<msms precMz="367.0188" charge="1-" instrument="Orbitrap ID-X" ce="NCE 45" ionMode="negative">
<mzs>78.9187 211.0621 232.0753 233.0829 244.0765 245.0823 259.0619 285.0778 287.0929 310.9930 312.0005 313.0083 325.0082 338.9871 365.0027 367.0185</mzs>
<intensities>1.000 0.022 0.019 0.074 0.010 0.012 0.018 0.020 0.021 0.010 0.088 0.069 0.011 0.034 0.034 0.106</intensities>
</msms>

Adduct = [M-H]-
Neutral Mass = 368.0273
Formula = C17H13BrN4O
Neutral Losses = C2H4 (ethylene) to 338.9871
Rdbe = 13
Smiles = C=CC(=O)Nc1ccc2ncnc(Nc3cccc(Br)c3)c2c1
Reported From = Homo sapiens
